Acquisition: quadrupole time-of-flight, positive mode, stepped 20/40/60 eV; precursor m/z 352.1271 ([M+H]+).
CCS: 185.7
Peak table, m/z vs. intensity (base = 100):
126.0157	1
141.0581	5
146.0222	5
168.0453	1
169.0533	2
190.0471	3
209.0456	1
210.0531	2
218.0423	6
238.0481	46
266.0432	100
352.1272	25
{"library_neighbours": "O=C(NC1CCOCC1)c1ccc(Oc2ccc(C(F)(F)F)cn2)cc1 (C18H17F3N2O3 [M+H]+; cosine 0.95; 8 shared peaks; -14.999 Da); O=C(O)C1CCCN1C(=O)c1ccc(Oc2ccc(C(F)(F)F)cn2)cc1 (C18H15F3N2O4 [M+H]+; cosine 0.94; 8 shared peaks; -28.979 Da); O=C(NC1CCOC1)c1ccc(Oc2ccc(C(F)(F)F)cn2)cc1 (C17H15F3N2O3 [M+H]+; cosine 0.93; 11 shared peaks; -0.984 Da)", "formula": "C17H16F3N3O2", "fragments": "266.0432 C13H7F3NO2+; 238.0481 C12H7F3NO+; 146.0222 C6H3F3N+", "smiles": "NC1CCN(C(=O)c2ccc(Oc3ccc(C(F)(F)F)cn3)cc2)C1"}
